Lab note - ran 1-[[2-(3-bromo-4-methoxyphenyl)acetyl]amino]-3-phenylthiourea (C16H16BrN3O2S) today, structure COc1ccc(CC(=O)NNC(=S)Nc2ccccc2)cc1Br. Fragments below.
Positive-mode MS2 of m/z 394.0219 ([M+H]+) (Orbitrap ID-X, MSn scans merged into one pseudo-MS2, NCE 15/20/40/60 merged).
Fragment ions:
LARGE, > 30 %: 168.0588 [C7H10N3S+], 198.9752 [C8H8BrO+], 259.0075 [C9H12BrN2O2+] | MEDIUM, 5–30 %: 51.0229, 73.0395 [C2H5N2O+], 75.0010 [CH3N2S+], 77.0385 [C6H5+], 94.0650 [C6H8N+], 105.0334 [C7H5O+], 121.0647 [C8H9O+], 151.0322 [C7H7N2S+], 300.9640 [C10H10BrN2O2S+]
